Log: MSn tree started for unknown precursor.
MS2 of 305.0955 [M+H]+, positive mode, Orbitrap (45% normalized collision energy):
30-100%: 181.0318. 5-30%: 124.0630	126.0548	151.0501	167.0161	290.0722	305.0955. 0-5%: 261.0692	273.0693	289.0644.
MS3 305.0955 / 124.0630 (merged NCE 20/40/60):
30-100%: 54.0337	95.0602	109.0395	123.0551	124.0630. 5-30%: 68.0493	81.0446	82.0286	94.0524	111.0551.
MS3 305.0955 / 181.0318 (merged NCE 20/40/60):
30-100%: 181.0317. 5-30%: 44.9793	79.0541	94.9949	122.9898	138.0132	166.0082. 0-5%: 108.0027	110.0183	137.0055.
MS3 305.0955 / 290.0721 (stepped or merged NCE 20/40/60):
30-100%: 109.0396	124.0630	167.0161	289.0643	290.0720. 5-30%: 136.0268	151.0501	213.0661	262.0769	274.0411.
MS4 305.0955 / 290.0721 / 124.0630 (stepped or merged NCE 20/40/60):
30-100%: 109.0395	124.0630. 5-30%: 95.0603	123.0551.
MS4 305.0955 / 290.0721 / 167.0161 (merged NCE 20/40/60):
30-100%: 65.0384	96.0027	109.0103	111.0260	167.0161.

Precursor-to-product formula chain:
C15H17N2O3S+, minus C9H9O2S gives C6H8N2O+
C15H17N2O3S+, minus C6H8N2O gives C9H9O2S+
C15H17N2O3S+, minus CH3 gives C14H14N2O3S+, minus C8H6O2S gives C6H8N2O+
C15H17N2O3S+, minus CH3 gives C14H14N2O3S+, minus C6H7N2O gives C8H7O2S+
formula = C15H16N2O3S
smiles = c1(SC)ccc(C(=O)Nc2ccc(OC)nc2)c(OC)c1
